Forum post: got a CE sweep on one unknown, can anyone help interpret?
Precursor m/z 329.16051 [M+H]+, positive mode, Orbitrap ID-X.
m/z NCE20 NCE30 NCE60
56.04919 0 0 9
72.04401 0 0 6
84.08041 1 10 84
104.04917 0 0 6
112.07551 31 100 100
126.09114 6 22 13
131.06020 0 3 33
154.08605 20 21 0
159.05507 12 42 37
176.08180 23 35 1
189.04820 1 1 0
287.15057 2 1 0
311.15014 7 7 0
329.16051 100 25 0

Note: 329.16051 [C17H21N4O3+] is the top peak at low CE, replaced by 112.07551 [C6H10NO+] once the energy is high.
1. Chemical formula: C17H20N4O3
2. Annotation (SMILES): n1ccnc(-c2ccco2)c1CNC(=O)C1CCN(C(C)=O)CC1
